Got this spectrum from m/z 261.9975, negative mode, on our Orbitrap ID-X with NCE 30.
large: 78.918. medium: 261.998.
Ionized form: [M-H]-
What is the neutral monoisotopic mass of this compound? 263.0058
Give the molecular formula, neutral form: C11H10BrN3
Precursor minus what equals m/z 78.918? C11H9N3
Chemical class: Diazanaphthalenes / Benzodiazines
2D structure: C=CCNc1ncnc2ccc(Br)cc12
Library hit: SMER28
